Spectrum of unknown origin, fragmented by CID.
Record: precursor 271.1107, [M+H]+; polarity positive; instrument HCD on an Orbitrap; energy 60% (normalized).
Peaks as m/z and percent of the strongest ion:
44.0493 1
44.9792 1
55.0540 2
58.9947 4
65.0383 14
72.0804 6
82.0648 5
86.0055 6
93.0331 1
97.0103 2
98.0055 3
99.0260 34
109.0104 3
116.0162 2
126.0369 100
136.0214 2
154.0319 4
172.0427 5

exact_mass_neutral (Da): 270.1038. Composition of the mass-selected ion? C12H19N2O3S+. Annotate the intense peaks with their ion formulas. 154.0319 C7H8NOS+; 126.0369 C6H8NS+; 109.0104 C6H5S+; 86.0055 C3H4NS+; 82.0648 C5H8N+; 72.0804 C4H10N+. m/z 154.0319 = C7H8NOS+. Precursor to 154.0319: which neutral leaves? C5H11NO2. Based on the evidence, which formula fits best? C12H18N2O3S. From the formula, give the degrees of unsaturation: 5. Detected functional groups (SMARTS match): carboxylic acid, amide, thiazole. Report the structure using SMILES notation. CCCN(CC(=O)O)C(=O)c1ncsc1C(C)C.
